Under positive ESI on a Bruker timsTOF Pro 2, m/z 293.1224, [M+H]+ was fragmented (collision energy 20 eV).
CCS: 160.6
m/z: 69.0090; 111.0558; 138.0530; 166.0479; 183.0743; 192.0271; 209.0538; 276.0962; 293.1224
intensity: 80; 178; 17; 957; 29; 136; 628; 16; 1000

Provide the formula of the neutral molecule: C11H15F3N4O2. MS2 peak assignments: 166.0479 C6H7F3NO+; 111.0558 C5H7N2O+; 69.0090 C2HN2O+. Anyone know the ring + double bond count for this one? 5. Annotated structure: CC(C)c1noc(N2CC(C(N)=O)C(C(F)(F)F)C2)n1.
